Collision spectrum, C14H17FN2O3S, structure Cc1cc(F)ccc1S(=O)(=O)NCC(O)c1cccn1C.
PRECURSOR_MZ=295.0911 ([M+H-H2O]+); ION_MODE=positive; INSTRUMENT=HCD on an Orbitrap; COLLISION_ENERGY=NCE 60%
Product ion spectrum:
| m/z | rel. int. | ion |
|---|---|---|
| 67.0414 | 5 | C4H5N+ |
| 79.0208 | 8 |  |
| 80.0491 | 89 | C5H6N+ |
| 81.0570 | 13 | C5H7N+ |
| 93.0569 | 10 | C6H7N+ |
| 94.0648 | 57 | C6H8N+ |
| 106.0648 | 24 | C7H8N+ |
| 107.0600 | 21 | C6H7N2+ |
| 109.0445 | 27 | C7H6F+ |
| 121.0756 | 52 | C7H9N2+ |
| 122.0835 | 100 | C7H10N2+ |
| 174.9845 | 7 |  |
